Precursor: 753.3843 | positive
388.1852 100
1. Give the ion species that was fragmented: [2M+Na]+
2. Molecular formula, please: C19H23N7O
3. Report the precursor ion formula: C38H46N14NaO2+
4. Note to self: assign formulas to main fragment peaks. 388.1852 C19H23N7NaO+
5. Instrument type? Bruker timsTOF Pro 2
6. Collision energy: 20/40/60 eV combined
7. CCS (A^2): 265.7
